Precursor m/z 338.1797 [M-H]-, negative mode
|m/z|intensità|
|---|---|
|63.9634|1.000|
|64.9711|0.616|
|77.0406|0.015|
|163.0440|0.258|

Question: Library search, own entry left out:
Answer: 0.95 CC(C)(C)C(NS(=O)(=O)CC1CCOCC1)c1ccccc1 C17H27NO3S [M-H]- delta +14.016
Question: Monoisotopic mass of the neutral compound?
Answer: 339.1868
Question: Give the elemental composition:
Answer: C18H29NO3S
Question: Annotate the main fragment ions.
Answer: 163.0440 C6H11O3S-; 64.9711 HO2S-; 63.9634 O2S-
Question: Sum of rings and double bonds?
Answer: 5
Question: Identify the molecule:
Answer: N-(2-ethyl-1-phenylbutyl)-1-(oxan-4-yl)methanesulfonamide
Question: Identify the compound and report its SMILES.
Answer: CCC(CC)C(NS(=O)(=O)CC1CCOCC1)c1ccccc1
Question: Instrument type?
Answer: Bruker timsTOF Pro 2
Question: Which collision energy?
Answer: 60 eV
Question: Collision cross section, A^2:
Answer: 183.1
